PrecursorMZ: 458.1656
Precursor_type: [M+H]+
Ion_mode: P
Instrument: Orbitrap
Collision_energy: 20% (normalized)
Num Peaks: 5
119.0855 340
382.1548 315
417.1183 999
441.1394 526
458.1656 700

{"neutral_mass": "457.1572", "candidate_formulas": "C25H23N5O2S (+2.4 ppm), C16H27Cl2F2N7O2 (+2.6 ppm), C24H25ClF5N (-2.7 ppm), C19H31ClF2NO5P (-2.9 ppm); 112 CHNOPSFCl formulas within 5 ppm", "formula": "C25H23N5O2S", "precursor_ion": "C25H24N5O2S+", "name": "bisindolylmaleimide IX", "smiles": "C(CCSC(=N)N)n1cc(C2=C(c3cn(C)c4ccccc34)C(=O)NC2=O)c2ccccc21"}
